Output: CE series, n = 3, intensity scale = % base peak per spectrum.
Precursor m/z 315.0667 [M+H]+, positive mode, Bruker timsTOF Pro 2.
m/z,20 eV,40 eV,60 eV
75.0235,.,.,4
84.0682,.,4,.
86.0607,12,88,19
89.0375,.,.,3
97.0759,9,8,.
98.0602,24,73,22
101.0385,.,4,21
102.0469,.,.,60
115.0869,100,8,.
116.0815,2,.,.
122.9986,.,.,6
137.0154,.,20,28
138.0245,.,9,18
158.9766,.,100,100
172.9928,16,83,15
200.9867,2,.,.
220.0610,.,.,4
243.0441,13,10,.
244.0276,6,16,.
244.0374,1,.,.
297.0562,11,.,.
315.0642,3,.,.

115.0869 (C5H11N2O+) dominates at low energy and 158.9766 (C7H5Cl2+) at high energy.
1. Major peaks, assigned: 297.0562 C14H15Cl2N2O+; 244.0276 C11H12Cl2NO+; 243.0441 C11H13Cl2N2+; 172.9928 C8H7Cl2+; 158.9766 C7H5Cl2+; 138.0245 C8H7Cl+; 137.0154 C8H6Cl+; 115.0869 C5H11N2O+
2. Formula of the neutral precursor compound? C14H16Cl2N2O2
3. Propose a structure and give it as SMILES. O=C1CCN(C(=O)CCc2ccc(Cl)cc2Cl)CCN1
